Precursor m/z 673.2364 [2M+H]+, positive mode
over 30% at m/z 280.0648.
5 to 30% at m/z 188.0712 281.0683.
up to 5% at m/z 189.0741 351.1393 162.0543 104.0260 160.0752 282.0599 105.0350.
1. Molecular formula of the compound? C16H20N2O4S
2. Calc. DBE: 8
3. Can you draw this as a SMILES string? CN(C(=O)c1ccc(C(=O)NC2CC2)cc1)C1CCS(=O)(=O)C1
4. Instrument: Bruker timsTOF Pro 2
5. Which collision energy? 60 eV
6. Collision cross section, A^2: 247.7
